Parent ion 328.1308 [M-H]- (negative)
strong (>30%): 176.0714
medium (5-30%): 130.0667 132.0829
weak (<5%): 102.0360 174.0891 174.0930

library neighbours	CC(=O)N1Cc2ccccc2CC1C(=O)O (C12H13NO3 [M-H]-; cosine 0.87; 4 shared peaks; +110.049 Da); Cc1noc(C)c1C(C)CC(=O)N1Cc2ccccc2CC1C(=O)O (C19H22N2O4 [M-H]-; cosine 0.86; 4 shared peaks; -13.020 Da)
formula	C17H19N3O4
smiles	Cc1noc(CCCC(=O)N2Cc3ccccc3CC2C(=O)O)n1
instrument	Bruker timsTOF Pro 2
collision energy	40 eV
ccs	185.1
